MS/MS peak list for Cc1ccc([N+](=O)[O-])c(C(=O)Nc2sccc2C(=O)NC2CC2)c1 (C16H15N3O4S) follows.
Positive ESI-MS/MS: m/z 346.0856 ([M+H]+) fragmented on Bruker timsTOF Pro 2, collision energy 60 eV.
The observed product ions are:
# mass, rel. int., ion
65.0395, 4, 
77.0388, 3, C6H5+
89.0391, 31, C7H5+
90.0468, 51, C7H6+
92.0502, 4, C6H6N+
98.0065, 7, C4H4NS+
104.0502, 2, C7H6N+
118.0417, 100, 
126.0012, 42, C5H4NOS+
136.0218, 5, C7H6NS+
148.0398, 3, C8H6NO2+
164.0379, 2, 
CCS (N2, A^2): 258.4
